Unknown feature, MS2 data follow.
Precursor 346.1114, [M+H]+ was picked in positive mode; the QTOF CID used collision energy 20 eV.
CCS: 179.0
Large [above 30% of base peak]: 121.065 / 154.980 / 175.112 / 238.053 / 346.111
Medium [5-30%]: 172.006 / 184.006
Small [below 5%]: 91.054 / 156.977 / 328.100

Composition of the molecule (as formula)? C18H19NO4S. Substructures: carboxylic acid; amide; methoxy; benzene ring; pyrrolidine; thiophene. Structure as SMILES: COc1ccccc1CC1CCCN1C(=O)c1ccc(C(=O)O)s1.
